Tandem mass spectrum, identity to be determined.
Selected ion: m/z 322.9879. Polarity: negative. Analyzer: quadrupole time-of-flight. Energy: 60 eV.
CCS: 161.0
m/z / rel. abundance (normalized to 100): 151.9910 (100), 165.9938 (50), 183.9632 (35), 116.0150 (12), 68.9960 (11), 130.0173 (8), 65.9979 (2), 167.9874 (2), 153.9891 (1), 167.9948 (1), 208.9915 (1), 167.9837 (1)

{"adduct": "[M-H]-", "formula": "C11H8ClF3N2O2S", "smiles": "O=C(CSc1nc2cc(Cl)ccc2o1)NCC(F)(F)F"}
